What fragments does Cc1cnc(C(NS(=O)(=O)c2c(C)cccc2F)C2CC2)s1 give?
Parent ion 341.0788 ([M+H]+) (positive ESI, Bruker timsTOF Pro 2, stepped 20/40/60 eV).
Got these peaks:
112.022	6 <C5H6NS+>
136.022	2 <C7H6NS+>
137.030	27 <C7H7NS+>
150.038	28 <C8H8NS+>
152.053	100 <C8H10NS+>
